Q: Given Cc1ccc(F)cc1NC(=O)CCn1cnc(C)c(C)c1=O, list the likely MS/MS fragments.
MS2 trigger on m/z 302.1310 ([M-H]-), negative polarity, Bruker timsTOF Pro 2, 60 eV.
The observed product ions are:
DOMINANT: m/z 123.057
INTERMEDIATE: m/z 81.047
MINOR: m/z 108.033
